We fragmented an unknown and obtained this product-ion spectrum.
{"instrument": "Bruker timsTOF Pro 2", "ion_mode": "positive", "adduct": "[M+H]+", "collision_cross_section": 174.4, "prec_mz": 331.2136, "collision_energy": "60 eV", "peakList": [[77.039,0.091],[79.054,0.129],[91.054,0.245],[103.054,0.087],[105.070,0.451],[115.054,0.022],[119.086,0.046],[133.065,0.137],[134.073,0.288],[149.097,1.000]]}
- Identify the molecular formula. C18H26N4O2
- In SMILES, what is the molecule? COc1c(C)cc(CN(C)C(=O)NCCCn2ccnc2)cc1C
